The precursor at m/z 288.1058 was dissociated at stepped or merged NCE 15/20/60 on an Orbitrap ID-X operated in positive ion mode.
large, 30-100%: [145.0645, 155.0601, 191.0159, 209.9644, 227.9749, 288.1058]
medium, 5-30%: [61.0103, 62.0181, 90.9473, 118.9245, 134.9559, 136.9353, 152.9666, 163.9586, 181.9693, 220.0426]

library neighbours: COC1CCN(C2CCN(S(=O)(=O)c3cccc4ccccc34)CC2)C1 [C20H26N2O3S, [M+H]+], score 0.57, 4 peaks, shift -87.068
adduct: [M+H-H2O]+
candidate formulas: C6H15ClF3N9 (-0.1 ppm), C11H22F3NOS2 (-1.3 ppm), C16H19NO3S (+1.7 ppm), C12H18F2N3O2P (-4.5 ppm), C17H12FN5 (+4.6 ppm); 15 CHNOPSFCl formulas within 5 ppm
formula: C16H19NO3S
smiles: c1cc(S(=O)(=O)NCC2(O)CCCC2)cc2ccccc12
